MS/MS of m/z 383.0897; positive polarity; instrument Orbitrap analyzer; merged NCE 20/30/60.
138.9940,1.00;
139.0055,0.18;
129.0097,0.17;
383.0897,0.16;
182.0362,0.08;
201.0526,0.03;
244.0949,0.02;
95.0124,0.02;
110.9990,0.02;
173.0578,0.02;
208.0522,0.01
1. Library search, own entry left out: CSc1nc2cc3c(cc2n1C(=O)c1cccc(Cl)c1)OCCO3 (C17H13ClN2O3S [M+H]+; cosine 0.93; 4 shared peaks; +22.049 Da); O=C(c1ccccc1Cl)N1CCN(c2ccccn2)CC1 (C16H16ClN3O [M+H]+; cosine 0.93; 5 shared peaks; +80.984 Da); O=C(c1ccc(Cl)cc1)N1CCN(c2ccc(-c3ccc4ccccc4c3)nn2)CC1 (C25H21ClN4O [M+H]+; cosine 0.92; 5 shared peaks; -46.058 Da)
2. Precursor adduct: [M+H]+
3. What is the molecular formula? C19H15ClN4O3
4. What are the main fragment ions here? 182.0362 C9H9ClNO+, 138.9940 C7H4ClO+
5. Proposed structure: C(=O)(c1cccc(Cl)c1)N1CCN(c2oc(-c3ccco3)nc2C#N)CC1
